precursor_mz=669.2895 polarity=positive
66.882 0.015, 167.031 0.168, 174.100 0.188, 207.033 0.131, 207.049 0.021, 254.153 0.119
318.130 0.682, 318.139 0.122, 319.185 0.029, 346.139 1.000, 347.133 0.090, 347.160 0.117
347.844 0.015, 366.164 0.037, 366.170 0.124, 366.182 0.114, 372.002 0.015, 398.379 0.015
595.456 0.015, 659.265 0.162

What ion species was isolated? [2M+Na]+. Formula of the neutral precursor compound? C16H17N7O. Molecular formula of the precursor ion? C32H34N14NaO2+. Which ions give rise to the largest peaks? 346.139 C16H17N7NaO+, 174.100 C8H13N3Na+. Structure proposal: O=C(c1ccccc1-n1cnnn1)N1CCCC1Cn1cccn1. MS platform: Bruker timsTOF Pro 2. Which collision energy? 40 eV. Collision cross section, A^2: 237.1.
